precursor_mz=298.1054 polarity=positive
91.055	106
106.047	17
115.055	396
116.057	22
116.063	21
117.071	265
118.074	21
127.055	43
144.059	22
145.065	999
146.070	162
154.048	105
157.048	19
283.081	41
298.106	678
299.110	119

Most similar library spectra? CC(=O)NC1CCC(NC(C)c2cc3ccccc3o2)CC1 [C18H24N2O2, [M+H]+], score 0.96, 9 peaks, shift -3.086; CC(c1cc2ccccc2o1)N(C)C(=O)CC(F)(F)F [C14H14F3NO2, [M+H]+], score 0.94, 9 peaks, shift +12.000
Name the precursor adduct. [M+H-CH3OH]+
Give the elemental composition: C16H18F3NO3
Observed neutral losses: CH3 (a methyl radical) to 283.081
SMILES: COCCN(CC(F)(F)F)C(=O)C(C)c1cc2ccccc2o1
Instrument: Bruker timsTOF Pro 2
Which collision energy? stepped 20/40/60 eV
Collision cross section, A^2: 162.1
